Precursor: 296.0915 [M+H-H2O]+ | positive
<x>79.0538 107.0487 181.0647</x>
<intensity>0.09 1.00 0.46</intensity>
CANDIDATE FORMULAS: C17H15NO5 (-0.7 ppm), C9H17ClFN5O4 (-1.7 ppm), C8H17F2N7S2 (-2.2 ppm); 26 CHNOPSFCl formulas within 5 ppm
FORMULA: C17H15NO5
RDBE: 11
SMILES: O=C(NCCC(O)c1ccco1)c1cc(=O)c2ccccc2o1
INSTRUMENT: Orbitrap ID-X
COLLISION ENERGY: NCE 20
